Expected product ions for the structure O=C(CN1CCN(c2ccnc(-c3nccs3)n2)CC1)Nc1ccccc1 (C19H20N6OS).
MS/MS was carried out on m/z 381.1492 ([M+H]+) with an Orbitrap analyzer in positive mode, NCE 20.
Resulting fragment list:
# abundant [30-100%]
381.148
# less abundant [5-30%]
205.054 260.096
# low abundance [0-5%]
231.070
